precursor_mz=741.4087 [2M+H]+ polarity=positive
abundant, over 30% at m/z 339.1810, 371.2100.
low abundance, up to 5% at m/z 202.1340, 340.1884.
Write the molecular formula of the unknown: C20H26N4O3
The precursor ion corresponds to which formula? C40H53N8O6+
Identify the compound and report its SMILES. COC(=O)N1CCCC(C(=O)N2CCC(c3c[nH]c4ncccc34)CC2)C1
Instrument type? Bruker timsTOF Pro 2
Energy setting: 40 eV
Collision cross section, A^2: 266.4
